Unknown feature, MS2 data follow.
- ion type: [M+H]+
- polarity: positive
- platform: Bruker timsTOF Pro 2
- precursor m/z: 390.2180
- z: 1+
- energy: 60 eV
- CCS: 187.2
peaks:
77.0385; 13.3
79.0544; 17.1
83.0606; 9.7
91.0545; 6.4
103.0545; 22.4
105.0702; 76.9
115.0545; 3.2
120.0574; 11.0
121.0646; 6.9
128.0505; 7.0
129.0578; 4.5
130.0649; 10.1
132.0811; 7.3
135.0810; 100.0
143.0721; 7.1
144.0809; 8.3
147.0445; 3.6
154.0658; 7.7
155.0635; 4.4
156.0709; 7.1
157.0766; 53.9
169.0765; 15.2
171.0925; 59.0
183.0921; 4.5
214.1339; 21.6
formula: C24H27N3O2
smiles: COc1ccccc1C(C)CC(=O)N1CCN(c2cncc3ccccc23)CC1
name: 1-[4-(isoquinolin-4-yl)piperazin-1-yl]-3-(2-methoxyphenyl)butan-1-one
